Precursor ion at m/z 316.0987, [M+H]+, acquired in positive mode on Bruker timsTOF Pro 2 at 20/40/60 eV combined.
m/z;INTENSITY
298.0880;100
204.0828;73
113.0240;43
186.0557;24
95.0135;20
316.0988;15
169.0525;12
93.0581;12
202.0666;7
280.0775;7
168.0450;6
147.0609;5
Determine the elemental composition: C17H14FNO4. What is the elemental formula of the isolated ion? C17H15FNO4+. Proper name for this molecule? 1-{[4-(3-fluorophenoxy)phenyl]carbamoyl}cyclopropane-1-carboxylic acid. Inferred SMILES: O=C(O)C1(C(=O)Nc2ccc(Oc3cccc(F)c3)cc2)CC1.
